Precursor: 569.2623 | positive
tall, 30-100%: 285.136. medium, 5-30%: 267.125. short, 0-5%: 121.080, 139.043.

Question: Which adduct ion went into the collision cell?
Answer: [2M+H]+
Question: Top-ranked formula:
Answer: C15H16N4O2
Question: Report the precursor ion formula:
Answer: C30H33N8O4+
Question: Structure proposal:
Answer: C1C(C(=O)Nc2ccc(C(N)=O)cc2)CCc2nccn21
Question: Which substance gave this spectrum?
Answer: N-(4-carbamoylphenyl)-5H,6H,7H,8H-imidazo[1,2-a]pyridine-6-carboxamide
Question: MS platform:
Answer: Bruker timsTOF Pro 2
Question: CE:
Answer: 60 eV
Question: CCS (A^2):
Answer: 233.0
